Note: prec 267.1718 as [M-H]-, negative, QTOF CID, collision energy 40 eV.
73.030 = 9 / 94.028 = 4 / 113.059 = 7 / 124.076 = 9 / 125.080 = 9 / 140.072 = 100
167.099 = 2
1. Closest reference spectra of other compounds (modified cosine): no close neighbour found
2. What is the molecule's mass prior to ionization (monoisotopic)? 268.1787
3. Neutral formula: C14H24N2O3
4. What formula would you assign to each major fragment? 140.072 C7H10NO2-, 124.076 C7H10NO-, 73.030 C3H5O2-
5. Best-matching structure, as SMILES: CC1CCN(C(=O)CN2CCCC2(C)C(=O)O)CC1
